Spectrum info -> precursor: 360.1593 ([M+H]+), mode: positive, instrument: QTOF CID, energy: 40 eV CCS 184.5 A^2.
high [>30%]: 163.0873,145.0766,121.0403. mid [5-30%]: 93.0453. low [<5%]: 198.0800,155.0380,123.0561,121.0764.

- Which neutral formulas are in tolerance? C18H22ClN5O (+2.0 ppm), C13H30NO6PS (-3.1 ppm), C16H26NO6P (+6.3 ppm); 67 CHNOPSFCl formulas within 10 ppm
- Molecular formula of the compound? C18H22ClN5O
- formula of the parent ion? C18H23ClN5O+
- Double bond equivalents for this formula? 10
- Resolved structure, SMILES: c1(Cl)ccc(N2CCN(C(=O)c3cccnc3NC(C)C)CC2)nc1
